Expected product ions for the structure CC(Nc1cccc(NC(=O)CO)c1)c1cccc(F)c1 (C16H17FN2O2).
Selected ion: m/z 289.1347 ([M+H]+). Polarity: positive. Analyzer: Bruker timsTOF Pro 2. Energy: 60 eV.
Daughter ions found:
# +++, over 30%
103.0547 [C8H7+] 77.0391 [C6H5+] 92.0507 109.0759 [C6H9N2+]
# ++, 5 to 30%
94.0665 123.0599 [C8H8F+] 104.0476 [C7H6N+] 121.0750 [C7H9N2+] 163.0617 [C9H9NO2+] 110.0606 164.0701 [C9H10NO2+] 97.0433 [C6H6F+] 121.0776 227.0911 93.0456
CCS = 169.2
